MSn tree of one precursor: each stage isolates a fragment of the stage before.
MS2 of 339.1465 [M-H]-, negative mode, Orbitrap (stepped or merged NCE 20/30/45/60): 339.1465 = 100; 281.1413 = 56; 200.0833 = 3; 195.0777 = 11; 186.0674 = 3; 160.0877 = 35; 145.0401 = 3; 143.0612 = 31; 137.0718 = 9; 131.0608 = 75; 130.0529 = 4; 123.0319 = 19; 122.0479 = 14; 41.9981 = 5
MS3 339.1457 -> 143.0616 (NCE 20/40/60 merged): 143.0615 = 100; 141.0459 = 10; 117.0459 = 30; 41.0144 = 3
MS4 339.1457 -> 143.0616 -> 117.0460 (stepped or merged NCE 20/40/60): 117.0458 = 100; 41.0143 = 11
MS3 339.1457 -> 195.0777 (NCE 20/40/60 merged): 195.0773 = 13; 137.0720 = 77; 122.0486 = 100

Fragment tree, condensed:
C18H19N4O3- -(C9H12N2O3)-> C9H7N2- -(C2H2)-> C7H5N2-
C18H19N4O3- -(C9H8N2)-> C9H11N2O3-
Assigned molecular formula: C18H20N4O3
Best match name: EiM08-43218
What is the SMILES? COc1cn(CC(=O)NCCc2nc3ccccc3[nH]2)c(C)cc1=O
